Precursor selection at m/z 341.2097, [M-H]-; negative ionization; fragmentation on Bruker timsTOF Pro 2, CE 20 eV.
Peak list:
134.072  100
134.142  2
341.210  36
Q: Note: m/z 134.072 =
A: C7H8N3-
Q: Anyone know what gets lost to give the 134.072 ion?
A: C11H17N3O
Q: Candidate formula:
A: C18H26N6O
Q: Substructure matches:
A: urea; pyrazole; pyrimidine
Q: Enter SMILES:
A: Cc1nn(C(C)(C)C)cc1C(C)NC(=O)Nc1cnc(C2CC2)nc1
